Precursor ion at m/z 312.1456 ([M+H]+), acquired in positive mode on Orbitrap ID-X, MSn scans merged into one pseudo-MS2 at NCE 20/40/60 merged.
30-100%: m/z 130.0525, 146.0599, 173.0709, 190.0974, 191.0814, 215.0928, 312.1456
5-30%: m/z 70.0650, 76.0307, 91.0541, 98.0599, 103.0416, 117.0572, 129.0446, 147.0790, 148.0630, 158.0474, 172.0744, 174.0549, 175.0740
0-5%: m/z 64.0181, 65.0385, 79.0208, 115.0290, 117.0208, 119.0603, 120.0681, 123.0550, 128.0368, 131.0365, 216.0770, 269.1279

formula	C16H17N5O2
fragments	190.0974 C10H12N3O+, 173.0709 C10H9N2O+, 158.0474 C9H6N2O+, 147.0790 C8H9N3+, 130.0525 C8H6N2+
class	Diazanaphthalenes / Benzodiazines
smiles	COc1ccc2c(C)nc(Nc3nc(=O)c(C)c(C)[nH]3)nc2c1
